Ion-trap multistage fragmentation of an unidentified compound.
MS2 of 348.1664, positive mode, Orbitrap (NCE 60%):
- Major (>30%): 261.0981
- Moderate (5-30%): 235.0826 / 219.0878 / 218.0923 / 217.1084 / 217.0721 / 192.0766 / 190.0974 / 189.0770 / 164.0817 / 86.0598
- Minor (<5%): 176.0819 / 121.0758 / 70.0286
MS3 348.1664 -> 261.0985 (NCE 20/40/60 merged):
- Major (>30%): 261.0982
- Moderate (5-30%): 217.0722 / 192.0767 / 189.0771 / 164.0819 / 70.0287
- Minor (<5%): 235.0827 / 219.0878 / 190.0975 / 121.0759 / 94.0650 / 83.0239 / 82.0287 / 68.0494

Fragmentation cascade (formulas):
C16H22N5O4+ -(C4H9NO)-> C12H13N4O3+
{"adduct": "[M+H]+", "formula": "C16H21N5O4", "smiles": "Cc1oc2nc3c(c(=O)n(CCN4CCOCC4)c(=O)n3C)n2c1C", "name": "1,6,7-trimethyl-3-(2-morpholinoethyl)oxazolo[2,3-f]purine-2,4(1H,3H)-dione"}
